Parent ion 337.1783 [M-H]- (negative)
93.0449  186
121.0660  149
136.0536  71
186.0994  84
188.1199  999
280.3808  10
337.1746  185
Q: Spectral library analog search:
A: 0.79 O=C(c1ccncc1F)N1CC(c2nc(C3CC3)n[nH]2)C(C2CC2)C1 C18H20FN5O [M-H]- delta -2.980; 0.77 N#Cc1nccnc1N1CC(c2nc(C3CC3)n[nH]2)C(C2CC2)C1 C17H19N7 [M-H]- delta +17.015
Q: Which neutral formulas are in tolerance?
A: C18H22N6O (+0.2 ppm), C10H26N8O3S (+2.1 ppm), C17H26F4O2 (-3.9 ppm), C17H26N2O5 (+4.2 ppm), C10H23FN8O4 (+8.7 ppm); 35 CHNOPSFCl formulas within 10 ppm
Q: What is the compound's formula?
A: C18H22N6O
Q: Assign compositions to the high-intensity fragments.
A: 188.1199 C11H14N3-; 121.0660 C8H9O-; 93.0449 C5H5N2-
Q: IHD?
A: 11
Q: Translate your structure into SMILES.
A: Cc1nnccc1C(=O)N1CC(c2nc(C3CC3)n[nH]2)C(C2CC2)C1
Q: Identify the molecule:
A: 4-[(3R,4R)-3-cyclopropyl-4-(3-cyclopropyl-1H-1,2,4-triazol-5-yl)pyrrolidine-1-carbonyl]-3-methylpyridazine
Q: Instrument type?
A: Bruker timsTOF Pro 2
Q: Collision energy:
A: 40 eV
Q: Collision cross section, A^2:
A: 195.9
